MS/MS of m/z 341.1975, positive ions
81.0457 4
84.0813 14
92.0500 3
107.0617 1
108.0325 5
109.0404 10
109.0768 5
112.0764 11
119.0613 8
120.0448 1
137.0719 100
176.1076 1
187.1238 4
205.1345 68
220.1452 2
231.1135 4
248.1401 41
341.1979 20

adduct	[M+H]+
formula	C19H24N4O2
fragments	248.1401 C13H18N3O2+, 205.1345 C12H17N2O+, 137.0719 C7H9N2O+, 119.0613 C7H7N2+, 112.0764 C6H10NO+, 109.0768 C6H9N2+, 109.0404 C5H5N2O+, 84.0813 C5H10N+
name	N-phenyl-1-(5-propyl-1H-pyrazole-4-carbonyl)piperidine-3-carboxamide
smiles	CCCc1[nH]ncc1C(=O)N1CCCC(C(=O)Nc2ccccc2)C1
instrument	Bruker timsTOF Pro 2
collision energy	stepped 20/40/60 eV
ccs	184.1
